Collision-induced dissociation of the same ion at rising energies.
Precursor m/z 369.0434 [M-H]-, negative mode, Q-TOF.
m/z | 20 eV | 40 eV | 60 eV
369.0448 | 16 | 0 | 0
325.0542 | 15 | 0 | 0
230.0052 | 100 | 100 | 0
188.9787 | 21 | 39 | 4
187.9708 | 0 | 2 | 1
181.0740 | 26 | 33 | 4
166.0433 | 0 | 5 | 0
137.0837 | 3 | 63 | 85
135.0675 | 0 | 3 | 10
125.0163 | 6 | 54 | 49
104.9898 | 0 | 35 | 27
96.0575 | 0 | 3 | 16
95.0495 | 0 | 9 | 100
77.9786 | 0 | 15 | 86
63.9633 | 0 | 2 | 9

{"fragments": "325.0542 C13H14ClN4O2S-, 230.0052 C9H9ClNO2S-, 188.9787 C7H6ClO2S-, 181.0740 C7H9N4O2-, 137.0837 C6H9N4-, 135.0675 C6H7N4-, 125.0163 C7H6Cl-, 96.0575 C4H6N3-", "formula": "C14H15ClN4O4S", "smiles": "c12nnc(C)n1CC(C(=O)O)N(S(=O)(=O)Cc1ccc(Cl)cc1)C2"}
